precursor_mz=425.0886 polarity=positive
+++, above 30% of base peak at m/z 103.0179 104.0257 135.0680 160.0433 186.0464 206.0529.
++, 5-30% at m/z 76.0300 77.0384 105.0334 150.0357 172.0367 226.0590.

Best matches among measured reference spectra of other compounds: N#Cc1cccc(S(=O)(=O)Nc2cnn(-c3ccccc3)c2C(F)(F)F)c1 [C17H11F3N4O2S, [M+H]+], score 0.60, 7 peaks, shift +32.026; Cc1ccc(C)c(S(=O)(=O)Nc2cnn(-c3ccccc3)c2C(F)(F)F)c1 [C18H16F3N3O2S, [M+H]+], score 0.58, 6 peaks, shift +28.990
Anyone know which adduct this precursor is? [M+H]+
Which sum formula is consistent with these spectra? C18H15F3N4O3S
Major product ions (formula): 226.0590 C10H7F3N3+, 206.0529 C10H6F2N3+, 186.0464 C10H5FN3+, 105.0334 C7H5O+, 103.0179 C7H3O+
Substructure-indicative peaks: 105.0334 = benzoyl, 77.0384 = phenyl
How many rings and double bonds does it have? 12
Write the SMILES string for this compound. CNC(=O)c1ccc(S(=O)(=O)Nc2cnn(-c3ccccc3)c2C(F)(F)F)cc1
Instrument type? Bruker timsTOF Pro 2
Which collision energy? 60 eV
Collision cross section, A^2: 193.3
